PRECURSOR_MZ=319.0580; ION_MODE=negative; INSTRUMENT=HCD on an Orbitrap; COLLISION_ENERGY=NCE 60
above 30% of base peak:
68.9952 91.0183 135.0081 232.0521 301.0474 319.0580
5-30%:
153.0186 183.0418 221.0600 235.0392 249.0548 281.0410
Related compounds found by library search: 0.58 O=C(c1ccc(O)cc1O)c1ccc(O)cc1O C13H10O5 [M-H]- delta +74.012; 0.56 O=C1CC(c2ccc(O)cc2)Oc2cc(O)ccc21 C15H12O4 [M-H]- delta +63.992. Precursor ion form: [M-H]-. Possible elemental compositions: C15H8N6O3 (-1.6 ppm), C13H18FO4PS (+1.7 ppm), C17H11F3O3 (-2.4 ppm); 44 CHNOPSFCl formulas within 5 ppm. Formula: C17H11F3O3. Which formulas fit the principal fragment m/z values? 301.0474 C17H8F3O2-; 281.0410 C17H7F2O2-; 249.0548 C16H9O3-; 235.0392 C15H7O3-; 232.0521 C16H8O2-; 221.0600 C15H9O2-; 68.9952 CF3-. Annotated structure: Cc1ccccc1-c1c(C(F)(F)F)oc2cc(O)ccc2c1=O.
